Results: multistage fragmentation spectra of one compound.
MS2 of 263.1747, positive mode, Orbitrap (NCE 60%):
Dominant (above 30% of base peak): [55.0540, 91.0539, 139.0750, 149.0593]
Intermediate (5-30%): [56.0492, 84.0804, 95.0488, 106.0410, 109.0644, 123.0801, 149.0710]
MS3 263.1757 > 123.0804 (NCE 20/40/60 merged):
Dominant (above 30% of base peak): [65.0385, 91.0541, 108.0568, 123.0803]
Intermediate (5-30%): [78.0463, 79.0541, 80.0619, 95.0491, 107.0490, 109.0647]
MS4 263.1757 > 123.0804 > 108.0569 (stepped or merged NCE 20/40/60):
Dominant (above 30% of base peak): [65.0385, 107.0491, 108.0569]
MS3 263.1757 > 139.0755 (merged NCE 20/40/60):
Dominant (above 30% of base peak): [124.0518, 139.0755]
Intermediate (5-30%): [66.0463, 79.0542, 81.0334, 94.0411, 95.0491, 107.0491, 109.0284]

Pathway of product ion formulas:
C15H23N2O2+ -(C7H12N2O)-> C8H11O+ -(CH3)-> C7H8O+
{"adduct": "[M+H]+", "formula": "C15H22N2O2", "smiles": "COc1cc(C(=O)N(C)C2CCNCC2)ccc1C"}
